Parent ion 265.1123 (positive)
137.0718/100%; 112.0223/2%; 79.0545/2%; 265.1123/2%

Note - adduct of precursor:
[M+H]+
What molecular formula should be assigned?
C12H16N4OS
Neutral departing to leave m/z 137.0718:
C5H8N2S
What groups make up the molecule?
amide; pyrazole; thiazole
Name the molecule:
1,3,5-trimethyl-N-[2-(1,3-thiazol-2-yl)ethyl]-1H-pyrazole-4-carboxamide
In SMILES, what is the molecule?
Cc1nn(C)c(C)c1C(=O)NCCc1nccs1
Which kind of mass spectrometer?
Bruker timsTOF Pro 2
Collision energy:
20/40/60 eV combined
Collision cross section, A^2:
159.8
